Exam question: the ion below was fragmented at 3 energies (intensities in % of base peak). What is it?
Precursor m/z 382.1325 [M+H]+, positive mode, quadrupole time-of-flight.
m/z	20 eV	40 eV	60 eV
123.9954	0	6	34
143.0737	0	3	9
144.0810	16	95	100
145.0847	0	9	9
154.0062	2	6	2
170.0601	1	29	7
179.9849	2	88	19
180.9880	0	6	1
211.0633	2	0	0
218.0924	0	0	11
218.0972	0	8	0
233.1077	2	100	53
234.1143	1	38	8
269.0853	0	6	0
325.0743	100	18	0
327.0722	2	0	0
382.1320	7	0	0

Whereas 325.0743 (C18H14ClN2O2+) is the most intense fragment under gentle conditions, 144.0810 (C10H10N+) prevails under harsh ones.
Q: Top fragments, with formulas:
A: 325.0743 C18H14ClN2O2+; 233.1077 C16H13N2+; 179.9849 C8H3ClNO2+; 170.0601 C11H8NO+; 144.0810 C10H10N+; 123.9954 C6H3ClN+
Q: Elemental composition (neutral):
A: C21H20ClN3O2
Q: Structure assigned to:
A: 2-chloro-N-cyclopropyl-5-[2-(1-methyl-1H-indol-3-yl)acetamido]benzamide
Q: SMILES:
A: c1cc(Cl)c(C(=O)NC2CC2)cc1NC(=O)Cc1cn(C)c2ccccc12
